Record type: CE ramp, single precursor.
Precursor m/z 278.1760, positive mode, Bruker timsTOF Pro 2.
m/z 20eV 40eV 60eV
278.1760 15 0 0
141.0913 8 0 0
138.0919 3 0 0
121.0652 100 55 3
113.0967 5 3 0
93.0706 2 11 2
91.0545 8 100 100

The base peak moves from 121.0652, C8H9O+, at the lowest energy to 91.0545, C7H7+, at the highest.
- Ion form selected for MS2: [M+H]+
- For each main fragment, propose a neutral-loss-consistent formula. 121.0652 C8H9O+; 93.0706 C7H9+; 91.0545 C7H7+
- Which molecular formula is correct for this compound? C16H23NO3
- Structure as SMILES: CCC1OCCCC1C(=O)NCc1ccccc1OC
